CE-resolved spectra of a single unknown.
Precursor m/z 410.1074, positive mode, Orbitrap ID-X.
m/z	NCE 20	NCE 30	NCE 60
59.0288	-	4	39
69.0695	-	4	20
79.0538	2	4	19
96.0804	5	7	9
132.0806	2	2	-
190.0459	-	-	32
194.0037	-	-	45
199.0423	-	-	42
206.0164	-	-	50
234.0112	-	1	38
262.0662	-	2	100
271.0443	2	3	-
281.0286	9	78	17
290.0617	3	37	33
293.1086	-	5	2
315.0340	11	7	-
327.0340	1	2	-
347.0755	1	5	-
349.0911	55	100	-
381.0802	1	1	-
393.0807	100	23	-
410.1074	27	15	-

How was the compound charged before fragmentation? [M+H]+
Note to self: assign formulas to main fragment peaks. 393.0807 C19H16ClF2N2O3+, 349.0911 C18H16ClF2N2O+, 315.0340 C13H10ClF2N2O3+, 281.0286 C13H8ClF2N2O+, 79.0538 C6H7+, 69.0695 C5H9+, 59.0288 C3H4F+
What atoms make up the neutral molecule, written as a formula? C19H18ClF2N3O3
Class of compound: Organoheterocyclic compounds > Quinolines and derivatives > Quinoline carboxylic acids
SMILES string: C1(n2cc(C(=O)O)c(=O)c3cc(F)c(N4CC(N)C5(CC5)C4)c(Cl)c32)CC1F
Known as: Sitafloxacin
